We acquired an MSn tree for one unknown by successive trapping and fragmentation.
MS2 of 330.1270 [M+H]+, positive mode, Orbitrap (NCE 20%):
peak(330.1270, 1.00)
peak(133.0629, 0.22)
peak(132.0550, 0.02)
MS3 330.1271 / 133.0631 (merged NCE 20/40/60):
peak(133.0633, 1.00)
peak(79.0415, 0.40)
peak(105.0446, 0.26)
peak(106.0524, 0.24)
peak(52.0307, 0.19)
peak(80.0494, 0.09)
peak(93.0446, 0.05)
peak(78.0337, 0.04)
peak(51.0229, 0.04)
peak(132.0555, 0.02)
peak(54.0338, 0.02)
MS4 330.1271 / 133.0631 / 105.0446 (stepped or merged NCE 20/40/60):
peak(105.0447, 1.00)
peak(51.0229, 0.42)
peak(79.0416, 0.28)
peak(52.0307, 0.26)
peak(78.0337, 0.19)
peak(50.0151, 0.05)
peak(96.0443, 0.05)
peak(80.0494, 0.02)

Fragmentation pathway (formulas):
C17H20N3O2S+, minus C10H13O2S gives C7H7N3+, minus CH2N gives C6H5N2+
{"formula": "C17H19N3O2S", "smiles": "Cc1cc(C)c(C)c(S(=O)(=O)Nc2ccn3nccc3c2)c1C"}
